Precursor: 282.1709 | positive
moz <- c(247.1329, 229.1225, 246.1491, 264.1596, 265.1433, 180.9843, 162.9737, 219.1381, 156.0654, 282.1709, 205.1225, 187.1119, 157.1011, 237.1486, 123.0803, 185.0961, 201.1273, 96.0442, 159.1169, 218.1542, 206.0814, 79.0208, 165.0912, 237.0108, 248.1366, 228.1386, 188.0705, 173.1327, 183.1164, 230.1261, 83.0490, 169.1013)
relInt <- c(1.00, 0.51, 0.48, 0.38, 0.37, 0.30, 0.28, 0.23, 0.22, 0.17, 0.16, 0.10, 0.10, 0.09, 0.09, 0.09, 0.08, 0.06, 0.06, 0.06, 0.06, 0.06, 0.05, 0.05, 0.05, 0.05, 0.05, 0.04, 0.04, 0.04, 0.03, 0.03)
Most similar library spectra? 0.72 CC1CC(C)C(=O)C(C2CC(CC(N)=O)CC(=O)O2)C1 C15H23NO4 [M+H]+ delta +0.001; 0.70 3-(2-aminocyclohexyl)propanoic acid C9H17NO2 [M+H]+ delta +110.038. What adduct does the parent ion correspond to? [M+H]+. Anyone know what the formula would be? C15H23NO4. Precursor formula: C15H24NO4+. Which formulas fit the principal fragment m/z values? 265.1433 C15H21O4+, 264.1596 C15H22NO3+, 247.1329 C15H19O3+, 246.1491 C15H20NO2+, 229.1225 C15H17O2+, 219.1381 C14H19O2+, 205.1225 C13H17O2+, 187.1119 C13H15O+. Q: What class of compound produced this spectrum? Lipids and lipid-like molecules > Fatty Acyls > Fatty acids and conjugates. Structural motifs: carboxylic acid; amide; ketone. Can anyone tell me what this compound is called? Secocycloheximide A. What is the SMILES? CC1CC(=CCC(CC(N)=O)CC(=O)O)C(=O)C(C)C1. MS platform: Orbitrap ID-X. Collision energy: NCE 20%.
